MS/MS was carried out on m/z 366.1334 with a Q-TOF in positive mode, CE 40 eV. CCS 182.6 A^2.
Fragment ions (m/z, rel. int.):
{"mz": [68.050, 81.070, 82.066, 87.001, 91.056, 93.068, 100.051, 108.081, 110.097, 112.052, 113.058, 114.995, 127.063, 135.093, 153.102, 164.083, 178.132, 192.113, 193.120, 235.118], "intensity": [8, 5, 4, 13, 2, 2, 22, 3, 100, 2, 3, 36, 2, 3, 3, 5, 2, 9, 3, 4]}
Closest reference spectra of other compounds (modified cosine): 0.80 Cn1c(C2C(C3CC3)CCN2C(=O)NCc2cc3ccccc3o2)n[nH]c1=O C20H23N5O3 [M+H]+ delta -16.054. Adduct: [M+H]+. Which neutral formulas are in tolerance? C21H19NO5 (-0.5 ppm), C16H20ClN5O3 (+1.8 ppm), C10H22ClF2N5O5 (-4.5 ppm), C16H23Cl2F2N3 (+6.6 ppm), C16H25F2NO2S2 (-9.2 ppm); 96 CHNOPSFCl formulas within 10 ppm. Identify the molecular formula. C16H20ClN5O3. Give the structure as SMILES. Cn1c(C2C(C3CC3)CCN2C(=O)NCc2ccc(Cl)o2)n[nH]c1=O.
